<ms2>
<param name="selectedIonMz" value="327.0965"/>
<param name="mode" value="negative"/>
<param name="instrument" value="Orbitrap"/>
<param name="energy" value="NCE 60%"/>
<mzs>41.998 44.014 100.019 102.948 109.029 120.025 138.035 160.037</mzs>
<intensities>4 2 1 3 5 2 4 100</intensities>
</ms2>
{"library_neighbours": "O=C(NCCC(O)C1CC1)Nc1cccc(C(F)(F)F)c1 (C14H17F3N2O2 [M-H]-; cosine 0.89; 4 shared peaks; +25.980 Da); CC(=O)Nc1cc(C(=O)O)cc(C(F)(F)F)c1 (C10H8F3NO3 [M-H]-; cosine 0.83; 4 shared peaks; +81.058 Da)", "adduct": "[M-H]-", "neutral_mass": "328.1035", "formula": "C15H15F3N2O3", "fragments": "109.029 C6H5O2-, 41.998 CNO-", "smiles": "O=C(NCCC(O)c1ccco1)Nc1ccc(C(F)(F)F)cc1"}
